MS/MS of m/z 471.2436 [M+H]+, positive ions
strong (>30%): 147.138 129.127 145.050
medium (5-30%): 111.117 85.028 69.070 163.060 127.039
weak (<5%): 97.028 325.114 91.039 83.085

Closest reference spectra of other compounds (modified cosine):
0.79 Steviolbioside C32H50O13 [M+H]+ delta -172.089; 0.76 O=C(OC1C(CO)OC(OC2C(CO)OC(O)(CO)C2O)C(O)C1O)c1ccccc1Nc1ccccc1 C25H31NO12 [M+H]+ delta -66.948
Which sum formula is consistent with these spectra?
C20H38O12
Fragmentation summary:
163.060 C6H11O5+, 147.138 C8H19O2+, 145.050 C6H9O4+, 129.127 C8H17O+, 127.039 C6H7O3+, 111.117 C8H15+, 85.028 C4H5O2+, 69.070 C5H9+
Assigned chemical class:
Lipids and lipid-like molecules > Fatty Acyls > Fatty acyl glycosides
Top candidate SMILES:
CC(C)CCC(O)CCOC1OC(CO)C(O)C(O)C1OC1OC(CO)C(O)C(O)C1O
Instrument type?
Orbitrap ID-X
CE:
NCE 20%
